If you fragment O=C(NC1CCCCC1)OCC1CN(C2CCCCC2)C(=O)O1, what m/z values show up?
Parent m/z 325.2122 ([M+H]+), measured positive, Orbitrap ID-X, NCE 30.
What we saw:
**30-100%** 161.0555 [C5H9N2O4+]; 200.1280 [C10H18NO3+]; 243.1340 [C11H19N2O4+]
**5-30%** 56.0494 [C3H6N+]; 83.0853 [C6H11+]; 100.0391 [C4H6NO2+]; 118.0496 [C4H8NO3+]; 138.1276 [C9H16N+]; 151.0752 [C9H11O2+]
